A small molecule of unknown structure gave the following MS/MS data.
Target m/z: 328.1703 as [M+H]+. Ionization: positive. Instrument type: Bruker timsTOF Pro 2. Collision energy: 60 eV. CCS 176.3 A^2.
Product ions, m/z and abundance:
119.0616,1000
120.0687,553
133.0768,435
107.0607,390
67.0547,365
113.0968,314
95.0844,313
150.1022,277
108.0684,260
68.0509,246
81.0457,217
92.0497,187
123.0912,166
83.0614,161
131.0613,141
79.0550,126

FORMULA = C15H25N3O3S
SMILES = O=S(=O)(CCC1CCCOC1)N1CCCC(c2ccn[nH]2)C1
